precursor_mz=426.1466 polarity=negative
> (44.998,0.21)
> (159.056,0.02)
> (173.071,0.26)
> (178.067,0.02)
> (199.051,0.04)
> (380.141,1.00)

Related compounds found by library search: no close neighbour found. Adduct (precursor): [M+HCOO]-. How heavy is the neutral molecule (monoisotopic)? 381.1489. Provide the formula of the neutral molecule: C21H20FN3O3. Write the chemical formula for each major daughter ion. 380.141 C21H19FN3O3-, 199.051 C11H7N2O2-, 173.071 C10H9N2O-. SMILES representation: c1(=O)c2ccccc2nc(C)n1CC(=O)NC1CCc2cc(F)c(OC)cc21. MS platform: Orbitrap ID-X. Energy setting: NCE 20%.
